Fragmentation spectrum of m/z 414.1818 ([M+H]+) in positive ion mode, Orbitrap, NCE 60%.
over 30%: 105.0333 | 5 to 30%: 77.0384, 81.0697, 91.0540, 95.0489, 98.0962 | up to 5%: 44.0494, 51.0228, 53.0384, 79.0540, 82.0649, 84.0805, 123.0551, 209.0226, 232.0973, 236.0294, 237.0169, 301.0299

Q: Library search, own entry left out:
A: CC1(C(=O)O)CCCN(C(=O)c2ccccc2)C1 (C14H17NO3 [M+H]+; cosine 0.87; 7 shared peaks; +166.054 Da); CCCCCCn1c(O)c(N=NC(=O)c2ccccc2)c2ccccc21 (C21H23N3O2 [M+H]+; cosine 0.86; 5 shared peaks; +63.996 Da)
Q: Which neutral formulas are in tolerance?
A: C17H25ClFN7O2 (+0.7 ppm), C25H23N3O3 (+1.4 ppm), C19H24N7O2P (+3.9 ppm), C23H20FN7 (-4.6 ppm), C11H27ClF3N7O4 (-4.8 ppm); 61 CHNOPSFCl formulas within 5 ppm
Q: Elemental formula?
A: C25H23N3O3
Q: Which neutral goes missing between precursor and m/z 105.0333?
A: C18H19N3O2
Q: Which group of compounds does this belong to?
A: Organoheterocyclic compounds / Benzimidazoles
Q: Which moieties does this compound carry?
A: ester; amide; methoxy; benzene ring; imidazole
Q: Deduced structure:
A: COC(=O)c1ccc2c(c1)nc(NC(=O)c1ccccc1)n2CCCc1ccccc1
